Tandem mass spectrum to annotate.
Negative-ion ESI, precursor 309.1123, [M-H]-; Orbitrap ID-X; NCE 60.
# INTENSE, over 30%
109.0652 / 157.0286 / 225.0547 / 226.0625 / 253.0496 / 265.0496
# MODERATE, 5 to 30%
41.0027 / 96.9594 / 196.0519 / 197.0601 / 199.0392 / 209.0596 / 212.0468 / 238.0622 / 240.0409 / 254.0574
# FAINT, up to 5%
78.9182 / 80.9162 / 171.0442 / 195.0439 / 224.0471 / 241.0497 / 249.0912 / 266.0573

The [M-H]- assignment implies a neutral mass of 309.1123 + 1.0073 = 310.1196 Da.
Candidate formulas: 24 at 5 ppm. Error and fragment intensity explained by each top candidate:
C14H19ClN4O2 -0.2 ppm, 89%
C11H22N2O6S -0.9 ppm, 88%
C9H16F2N6O4 -1.7 ppm, 71%
C17H20F2OS -2.3 ppm, 81%
C19H18O4 -3.0 ppm, 97%
The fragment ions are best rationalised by C19H18O4 (delta -3.0 ppm, RDBE 11).
Formulas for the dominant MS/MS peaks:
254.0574 C15H10O4-, loss of C4H7
253.0496 C15H9O4-, loss of butene (C4H8)
226.0625 C14H10O3-, loss of C5H7O
225.0547 C14H9O3-, loss of C5H8O
212.0468 C13H8O3-, loss of C6H9O
197.0601 C13H9O2-, loss of C6H8O2
196.0519 C13H8O2-, loss of C6H9O2
Structural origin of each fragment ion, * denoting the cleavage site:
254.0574 *Cc1c(O)cc(-c2cc3ccc(O)cc3o2)cc1O
253.0496 *Cc1c(O)cc(-c2cc3ccc(O)cc3o2)cc1O
Biosynthetic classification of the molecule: Shikimates and Phenylpropanoids > Isoflavonoids > 2-arylbenzofurans
Confirmed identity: Moracin C, C19H18O4, CC(C)=CCc1c(O)cc(-c2cc3ccc(O)cc3o2)cc1O
